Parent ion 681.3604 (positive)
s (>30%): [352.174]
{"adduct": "[2M+Na]+", "formula": "C17H23N5O2", "instrument": "Bruker timsTOF Pro 2", "collision_energy": "20 eV", "ccs": "269.6"}
